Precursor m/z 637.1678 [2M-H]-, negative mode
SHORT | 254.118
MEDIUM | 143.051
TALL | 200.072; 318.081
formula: C16H17NO4S
fragments: 318.081 C16H16NO4S-, 254.118 C16H16NO2-, 200.072 C12H10NO2-, 143.051 C10H7O-
smiles: CN(C(=O)c1cc2ccccc2cc1O)C1CCS(=O)(=O)C1
instrument: Bruker timsTOF Pro 2
collision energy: 20/40/60 eV combined
ccs: 246.8
